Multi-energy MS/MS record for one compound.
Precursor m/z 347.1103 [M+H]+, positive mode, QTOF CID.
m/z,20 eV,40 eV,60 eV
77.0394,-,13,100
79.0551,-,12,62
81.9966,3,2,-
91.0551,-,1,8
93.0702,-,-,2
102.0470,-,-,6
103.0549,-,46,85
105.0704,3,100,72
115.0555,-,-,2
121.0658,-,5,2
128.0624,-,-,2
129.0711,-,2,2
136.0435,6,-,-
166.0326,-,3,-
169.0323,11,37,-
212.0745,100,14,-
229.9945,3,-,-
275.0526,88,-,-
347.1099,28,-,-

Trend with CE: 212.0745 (C10H14NO2S+) dominant early, 77.0394 (C6H5+) dominant late.
Fragments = 275.0526 C10H15N2O3S2+, 212.0745 C10H14NO2S+, 169.0323 C8H9O2S+, 105.0704 C8H9+, 103.0549 C8H7+, 79.0551 C6H7+, 77.0394 C6H5+
Formula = C14H22N2O4S2
Smiles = CC(NS(=O)(=O)CC1CC1)c1cccc(S(=O)(=O)N(C)C)c1
